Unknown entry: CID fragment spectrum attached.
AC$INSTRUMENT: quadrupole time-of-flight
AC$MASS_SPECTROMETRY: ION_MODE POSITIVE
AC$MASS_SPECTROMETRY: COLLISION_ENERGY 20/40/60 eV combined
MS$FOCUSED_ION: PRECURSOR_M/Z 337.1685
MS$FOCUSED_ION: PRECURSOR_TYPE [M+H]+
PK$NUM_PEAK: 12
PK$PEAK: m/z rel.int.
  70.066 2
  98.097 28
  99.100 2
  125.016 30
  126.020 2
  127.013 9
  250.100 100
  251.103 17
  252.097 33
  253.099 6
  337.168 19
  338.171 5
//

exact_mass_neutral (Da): 336.1605. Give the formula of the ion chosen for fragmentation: C18H26ClN2O2+. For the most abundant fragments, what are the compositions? 250.100 C14H17ClNO+, 125.016 C7H6Cl+, 98.097 C6H12N+. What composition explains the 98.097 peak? C6H12N+. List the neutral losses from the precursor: C4H9NO (morpholine) to 250.100. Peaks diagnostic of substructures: 125.016 = chlorobenzyl. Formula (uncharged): C18H25ClN2O2. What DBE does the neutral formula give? 7. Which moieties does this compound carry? amide, tertiary amine, benzene ring, piperidine, morpholine, aryl chloride. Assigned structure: C1CCCC(CN2CCOCC2)N1C(=O)Cc1ccccc1Cl. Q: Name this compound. 2-(2-chlorophenyl)-1-{2-[(morpholin-4-yl)methyl]piperidin-1-yl}ethan-1-one.
